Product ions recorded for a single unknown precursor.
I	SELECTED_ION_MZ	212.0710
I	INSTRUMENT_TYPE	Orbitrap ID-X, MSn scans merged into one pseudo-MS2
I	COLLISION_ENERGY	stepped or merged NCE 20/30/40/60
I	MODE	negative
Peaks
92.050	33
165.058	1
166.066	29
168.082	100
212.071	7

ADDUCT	[M-H]-
FORMULA	C13H11NO2
SMILES	O=C(O)c1ccccc1Nc1ccccc1
NAME	N-phenylanthranilic acid
